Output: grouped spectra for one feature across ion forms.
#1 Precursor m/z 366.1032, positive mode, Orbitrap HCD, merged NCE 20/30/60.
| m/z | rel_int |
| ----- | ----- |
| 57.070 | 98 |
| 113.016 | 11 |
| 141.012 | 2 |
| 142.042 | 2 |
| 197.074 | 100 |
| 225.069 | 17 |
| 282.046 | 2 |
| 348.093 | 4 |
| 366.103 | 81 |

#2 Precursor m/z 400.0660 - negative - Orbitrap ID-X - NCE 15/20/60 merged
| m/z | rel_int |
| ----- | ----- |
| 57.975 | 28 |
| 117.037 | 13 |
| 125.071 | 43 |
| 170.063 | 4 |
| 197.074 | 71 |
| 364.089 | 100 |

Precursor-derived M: 365.0959 from 366.1032 as [M+H]+; 365.0966 from 400.0660 as [M+Cl]-.
- What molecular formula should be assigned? C17H20ClN3O2S
- Major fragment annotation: from the [M+Cl]- precursor, 364.089 C17H19ClN3O2S-
- Structure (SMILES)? Cc1ccc(NC(=O)Cc2csc(NC(=O)C(C)(C)C)n2)cc1Cl
- Title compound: N-(4-{[(3-chloro-4-methylphenyl)carbamoyl]methyl}-1,3-thiazol-2-yl)-2,2-dimethylpropanamide
